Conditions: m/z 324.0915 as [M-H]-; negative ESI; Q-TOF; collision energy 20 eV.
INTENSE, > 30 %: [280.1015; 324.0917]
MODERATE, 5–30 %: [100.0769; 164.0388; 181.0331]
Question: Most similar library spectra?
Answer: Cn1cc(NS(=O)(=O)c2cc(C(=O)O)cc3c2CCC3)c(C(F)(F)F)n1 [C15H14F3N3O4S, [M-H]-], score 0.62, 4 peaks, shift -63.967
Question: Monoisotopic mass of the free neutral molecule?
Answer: 325.0984
Question: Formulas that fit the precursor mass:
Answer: C15H19NO5S (+1.2 ppm), C15H17ClFN3O2 (-1.7 ppm), C17H21Cl2NO (-3.8 ppm), C13H16ClF4N3 (+5.8 ppm), C11H15N7O3S (+9.4 ppm); 58 CHNOPSFCl formulas within 10 ppm
Question: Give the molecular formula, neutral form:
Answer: C15H19NO5S
Question: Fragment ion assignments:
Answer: 280.1015 C14H18NO3S-; 181.0331 C9H9O2S-; 100.0769 C5H10NO-
Question: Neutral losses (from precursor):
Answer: CO2 (carbon dioxide) to 280.1015
Question: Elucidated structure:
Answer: O=C(O)C(NS(=O)(=O)C1CC1c1ccccc1)C1CCCO1
